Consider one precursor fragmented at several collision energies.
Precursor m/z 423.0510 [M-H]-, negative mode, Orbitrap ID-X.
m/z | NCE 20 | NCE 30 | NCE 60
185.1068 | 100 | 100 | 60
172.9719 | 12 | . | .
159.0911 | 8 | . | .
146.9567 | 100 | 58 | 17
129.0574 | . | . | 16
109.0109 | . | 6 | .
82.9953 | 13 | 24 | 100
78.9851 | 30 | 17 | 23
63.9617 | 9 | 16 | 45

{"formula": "C18H20N2O4S3", "smiles": "C(CNC1CS(=O)(=O)CC1S(=O)(=O)c1cccs1)c1c[nH]c2ccccc12"}
